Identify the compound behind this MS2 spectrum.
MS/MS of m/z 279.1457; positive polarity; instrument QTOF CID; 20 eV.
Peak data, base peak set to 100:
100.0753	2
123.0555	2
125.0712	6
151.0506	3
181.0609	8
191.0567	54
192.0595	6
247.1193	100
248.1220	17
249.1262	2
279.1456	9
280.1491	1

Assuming [M+H]+, subtracting the adduct gives 279.1457 - 1.0073 = 278.1384 Da for the neutral.
12 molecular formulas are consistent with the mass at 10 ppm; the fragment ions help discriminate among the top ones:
C13H18N4O3 +1.9 ppm, 86%
C11H20F2N4S +2.7 ppm, 4%
C13H26O2S2 +3.6 ppm, 76%
C8H19ClN8O +5.0 ppm, 85%
With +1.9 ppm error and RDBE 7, C13H18N4O3 fits the fragments better than the alternatives.
Assign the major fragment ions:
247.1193 C12H15N4O2+, loss of methanol (CH4O)
191.0567 C8H7N4O2+, loss of C5H12O
125.0712 C6H9N2O+, loss of C7H10N2O2
Cleaved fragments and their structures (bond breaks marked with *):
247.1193 *CCn1nc(-c2nc(CC(C)C)no2)ccc1=O
125.0712 *c1nc(CC(C)C)no1
The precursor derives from 2-(2-methoxyethyl)-6-[3-(2-methylpropyl)-1,2,4-oxadiazol-5-yl]-2,3-dihydropyridazin-3-one (C13H18N4O3), SMILES COCCn1nc(-c2nc(CC(C)C)no2)ccc1=O.
